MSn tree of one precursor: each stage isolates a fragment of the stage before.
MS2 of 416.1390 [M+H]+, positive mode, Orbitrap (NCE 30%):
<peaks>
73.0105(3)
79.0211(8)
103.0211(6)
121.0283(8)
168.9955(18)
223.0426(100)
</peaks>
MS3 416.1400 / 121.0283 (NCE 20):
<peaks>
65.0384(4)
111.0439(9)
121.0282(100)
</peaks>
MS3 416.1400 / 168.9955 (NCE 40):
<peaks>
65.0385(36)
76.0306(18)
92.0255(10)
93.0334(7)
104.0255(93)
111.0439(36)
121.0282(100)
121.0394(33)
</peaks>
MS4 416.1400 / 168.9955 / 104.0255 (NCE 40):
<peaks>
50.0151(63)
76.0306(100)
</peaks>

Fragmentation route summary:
C19H22N5O4S+, minus C12H17N5O gives C7H5O3S+, minus HO2S gives C7H4O+
formula: C19H21N5O4S
smiles: N#Cc1c(N2CCOCC2)n[nH]c1NC(=O)c1ccc(S(=O)(=O)CC2CC2)cc1
